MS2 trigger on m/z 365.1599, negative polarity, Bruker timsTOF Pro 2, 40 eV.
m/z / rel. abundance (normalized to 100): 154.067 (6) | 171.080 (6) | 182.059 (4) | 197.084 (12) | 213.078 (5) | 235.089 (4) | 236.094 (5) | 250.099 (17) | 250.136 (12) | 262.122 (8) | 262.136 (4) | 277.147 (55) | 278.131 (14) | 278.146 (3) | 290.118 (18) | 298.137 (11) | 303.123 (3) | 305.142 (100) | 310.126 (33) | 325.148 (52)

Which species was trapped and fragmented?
[M-H]-
Formula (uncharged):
C18H21F3N4O
Assigned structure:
N(C(=O)C1CCCCC1C(F)(F)F)c1cccc(Nc2cnn(C)c2)c1
